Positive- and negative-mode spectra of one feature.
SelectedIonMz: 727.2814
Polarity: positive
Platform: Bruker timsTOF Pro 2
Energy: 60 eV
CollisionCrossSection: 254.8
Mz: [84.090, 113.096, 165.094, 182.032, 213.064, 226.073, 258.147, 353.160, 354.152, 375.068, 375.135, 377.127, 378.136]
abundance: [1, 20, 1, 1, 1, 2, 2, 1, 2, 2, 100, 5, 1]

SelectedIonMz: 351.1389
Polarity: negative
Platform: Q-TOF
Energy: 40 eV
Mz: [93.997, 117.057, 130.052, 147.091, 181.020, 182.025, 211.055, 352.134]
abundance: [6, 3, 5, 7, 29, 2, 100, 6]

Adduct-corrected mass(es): 352.1461 from 727.2814 as [2M+Na]+, 352.1462 from 351.1389 as [M-H]-.
FORMULA: C17H24N2O4S
FRAGMENTS: from the [2M+Na]+ precursor, 375.135 C17H24N2NaO4S+, 113.096 C7H13O+
SMILES: CNS(=O)(=O)c1ccc2c(c1)N(C(=O)C1OCCC1C(C)C)CC2
NAME: N-methyl-1-[(2R,3R)-3-(propan-2-yl)oxolane-2-carbonyl]-2,3-dihydro-1H-indole-6-sulfonamide
